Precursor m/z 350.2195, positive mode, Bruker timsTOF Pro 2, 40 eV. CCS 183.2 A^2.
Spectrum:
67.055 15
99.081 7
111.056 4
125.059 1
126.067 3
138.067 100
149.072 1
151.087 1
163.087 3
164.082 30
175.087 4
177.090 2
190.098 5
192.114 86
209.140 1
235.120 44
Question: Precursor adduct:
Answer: [M+H]+
Question: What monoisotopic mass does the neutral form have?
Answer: 349.2114
Question: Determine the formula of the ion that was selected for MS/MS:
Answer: C17H28N5O3+
Question: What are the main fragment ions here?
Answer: 235.120 C11H15N4O2+; 192.114 C10H14N3O+; 190.098 C10H12N3O+; 164.082 C8H10N3O+; 138.067 C6H8N3O+; 111.056 C5H7N2O+; 99.081 C6H11O+; 67.055 C5H7+
Question: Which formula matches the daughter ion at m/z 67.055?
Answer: C5H7+
Question: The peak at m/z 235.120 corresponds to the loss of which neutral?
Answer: C6H13NO
Question: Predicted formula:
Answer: C17H27N5O3
Question: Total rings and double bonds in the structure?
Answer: 7
Question: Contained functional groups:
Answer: methoxy, aniline nitrogen, urea, piperidine
Question: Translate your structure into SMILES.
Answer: COCC(NC(=O)NC1CCN(c2nccn(C)c2=O)CC1)C1CC1
Question: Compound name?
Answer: 3-(1-cyclopropyl-2-methoxyethyl)-1-[1-(4-methyl-3-oxo-3,4-dihydropyrazin-2-yl)piperidin-4-yl]urea
